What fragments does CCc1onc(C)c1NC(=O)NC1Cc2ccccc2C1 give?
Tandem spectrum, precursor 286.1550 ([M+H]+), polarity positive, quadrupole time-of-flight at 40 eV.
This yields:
intense:
86.0606 [C4H8NO+] 115.0548 [C9H7+] 117.0705 [C9H9+]
moderate:
91.0547 [C7H7+]
faint:
110.0608 [C6H8NO+]
CCS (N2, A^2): 167.4
